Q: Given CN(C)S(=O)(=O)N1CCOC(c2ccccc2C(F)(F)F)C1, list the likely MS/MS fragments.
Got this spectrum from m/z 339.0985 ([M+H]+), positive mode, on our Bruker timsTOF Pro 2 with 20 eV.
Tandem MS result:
108.0121; 3.7 [C2H6NO2S+] | 148.0563; 2.8 | 151.0542; 4.7 | 173.0582; 2.4 [C9H8F3+] | 188.0690; 3.0 [C9H9F3N+] | 192.0829; 4.4 | 194.0782; 3.7 | 200.0687; 7.5 [C10H9F3N+] | 202.0848; 11.4 [C10H11F3N+] | 210.0732; 3.6 | 212.0694; 7.3 | 214.0843; 54.9 [C11H11F3N+] | 230.0792; 13.6 [C11H11F3NO+] | 231.0871; 100.0 | 254.0293; 2.1 [C11H9FNO3S+] | 274.0339; 2.7 [C11H10F2NO3S+] | 275.1370; 12.8 | 294.0411; 22.4 [C11H11F3NO3S+] | 339.0993; 25.5 [C13H18F3N2O3S+]
